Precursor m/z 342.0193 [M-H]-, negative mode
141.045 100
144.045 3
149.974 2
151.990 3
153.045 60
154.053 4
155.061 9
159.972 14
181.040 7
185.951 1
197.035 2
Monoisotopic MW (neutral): 343.0279. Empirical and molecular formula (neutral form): C17H11Cl2N3O. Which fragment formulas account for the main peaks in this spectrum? 181.040 C11H5N2O-, 159.972 C6H4Cl2N-, 155.061 C10H7N2-, 153.045 C10H5N2-, 141.045 C9H5N2-. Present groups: amide; nitrile; benzene ring; indole; aryl chloride. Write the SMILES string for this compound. N#Cc1cn(CC(=O)Nc2cccc(Cl)c2Cl)c2ccccc12. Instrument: Orbitrap ID-X. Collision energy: 60% (normalized).
